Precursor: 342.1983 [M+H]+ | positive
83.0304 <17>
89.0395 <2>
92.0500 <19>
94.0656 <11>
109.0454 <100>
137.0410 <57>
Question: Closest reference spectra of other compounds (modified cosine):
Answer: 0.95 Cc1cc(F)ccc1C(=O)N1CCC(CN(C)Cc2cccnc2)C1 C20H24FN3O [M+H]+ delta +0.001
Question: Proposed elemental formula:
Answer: C20H24FN3O
Question: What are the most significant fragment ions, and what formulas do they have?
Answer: 137.0410 C8H6FO+; 109.0454 C7H6F+; 94.0656 C6H8N+; 92.0500 C6H6N+
Question: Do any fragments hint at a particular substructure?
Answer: 109.0454 = fluorobenzyl
Question: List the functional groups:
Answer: amide; tertiary amine; benzene ring; pyridine; pyrrolidine; aryl fluoride
Question: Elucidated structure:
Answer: Cc1cc(C(=O)N2CCC(CN(C)Cc3cccnc3)C2)ccc1F
Question: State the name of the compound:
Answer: {[1-(4-fluoro-3-methylbenzoyl)pyrrolidin-3-yl]methyl}(methyl)[(pyridin-3-yl)methyl]amine
Question: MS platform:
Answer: Bruker timsTOF Pro 2
Question: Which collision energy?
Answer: 60 eV
Question: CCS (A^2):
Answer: 179.9
